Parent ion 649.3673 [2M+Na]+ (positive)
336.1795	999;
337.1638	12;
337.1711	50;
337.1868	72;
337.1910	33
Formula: C17H23N5O
Instrument: Bruker timsTOF Pro 2
Collision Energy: 20 eV
Ccs: 250.3
